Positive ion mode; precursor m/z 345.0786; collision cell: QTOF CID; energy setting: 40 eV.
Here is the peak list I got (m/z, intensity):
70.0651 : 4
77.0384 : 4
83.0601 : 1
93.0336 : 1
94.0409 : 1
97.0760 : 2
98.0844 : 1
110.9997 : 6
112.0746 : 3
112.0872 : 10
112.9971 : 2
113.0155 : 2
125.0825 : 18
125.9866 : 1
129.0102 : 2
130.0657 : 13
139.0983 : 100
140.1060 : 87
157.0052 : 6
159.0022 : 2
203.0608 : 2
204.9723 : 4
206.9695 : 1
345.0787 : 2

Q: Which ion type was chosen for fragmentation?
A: [M+H]+
Q: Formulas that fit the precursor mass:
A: C13H17ClN4O3S (+1.0 ppm), C11H10F6N4O2 (+1.5 ppm), C16H10F2N4O3 (-2.2 ppm), C7H17F4N4O3PS (+5.3 ppm), C16H15F3O3S (+5.6 ppm); 114 CHNOPSFCl formulas within 10 ppm
Q: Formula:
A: C13H17ClN4O3S
Q: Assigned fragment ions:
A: 139.0983 C6H11N4+; 125.0825 C5H9N4+; 112.0872 C5H10N3+; 110.9997 C6H4Cl+; 77.0384 C6H5+
Q: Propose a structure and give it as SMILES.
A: c1cc(S(=O)(=O)Nc2nc(C(C)C)nn2C)c(OC)cc1Cl
